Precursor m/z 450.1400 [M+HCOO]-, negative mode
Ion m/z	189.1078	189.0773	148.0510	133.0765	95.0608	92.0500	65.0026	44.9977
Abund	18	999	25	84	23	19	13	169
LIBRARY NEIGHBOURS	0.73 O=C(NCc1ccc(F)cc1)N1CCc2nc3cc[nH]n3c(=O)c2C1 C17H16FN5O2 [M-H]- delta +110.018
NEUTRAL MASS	405.1413
FORMULA	C19H18F3N5O2
SMILES	Cc1cc(C)n(-c2ccc(=O)n(CCNC(=O)c3cccc(C(F)(F)F)c3)n2)n1
INSTRUMENT	Orbitrap ID-X
COLLISION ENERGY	60% (normalized)
